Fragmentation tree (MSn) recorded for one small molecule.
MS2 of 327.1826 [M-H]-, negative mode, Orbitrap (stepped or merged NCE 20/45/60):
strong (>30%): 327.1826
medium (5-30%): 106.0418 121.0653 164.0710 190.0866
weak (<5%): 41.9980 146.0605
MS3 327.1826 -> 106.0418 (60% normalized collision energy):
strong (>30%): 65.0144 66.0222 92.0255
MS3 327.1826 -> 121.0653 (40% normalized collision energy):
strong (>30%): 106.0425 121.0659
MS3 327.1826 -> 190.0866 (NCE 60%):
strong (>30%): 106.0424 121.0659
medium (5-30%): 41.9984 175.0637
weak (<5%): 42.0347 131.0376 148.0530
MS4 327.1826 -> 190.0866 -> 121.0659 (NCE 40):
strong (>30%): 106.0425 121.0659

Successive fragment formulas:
C18H23N4O2- -(C13H19NO2)-> C5H4N3-
C18H23N4O2- -(C10H14N4O)-> C8H9O-
C18H23N4O2- -(C7H11N3)-> C11H12NO2- -(C3H3NO)-> C8H9O-
{"formula": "C18H24N4O2", "smiles": "CCc1ccc(O)c(C(=O)NC2CCN(c3nccn3C)CC2)c1"}
